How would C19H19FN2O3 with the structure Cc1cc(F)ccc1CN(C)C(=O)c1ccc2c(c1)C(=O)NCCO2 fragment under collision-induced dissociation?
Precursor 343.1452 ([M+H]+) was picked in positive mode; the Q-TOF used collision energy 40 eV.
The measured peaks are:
# s 30-100%
123.061 [C8H8F+]
# m 5-30%
103.055 [C8H7+] 190.050 [C10H8NO3+]
# w 0-5%
77.039 [C6H5+] 147.008 [C8H3O3+]
